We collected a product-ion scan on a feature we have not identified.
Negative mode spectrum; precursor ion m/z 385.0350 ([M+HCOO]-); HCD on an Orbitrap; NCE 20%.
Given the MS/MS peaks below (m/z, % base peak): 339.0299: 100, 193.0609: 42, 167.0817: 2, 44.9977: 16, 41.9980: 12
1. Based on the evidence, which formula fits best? C15H14Cl2N2O3
2. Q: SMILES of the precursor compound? O=C(NCCCNC(=O)c1cc(Cl)ccc1Cl)c1ccco1
